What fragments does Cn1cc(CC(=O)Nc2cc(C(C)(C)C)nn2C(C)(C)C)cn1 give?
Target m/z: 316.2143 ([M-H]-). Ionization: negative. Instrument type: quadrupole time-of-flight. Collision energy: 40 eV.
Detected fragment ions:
m/z: 106.0172, 121.0401, 138.1029, 164.0829, 260.1530, 316.2154
I(rel): 3, 19, 100, 14, 21, 4
CCS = 189.8
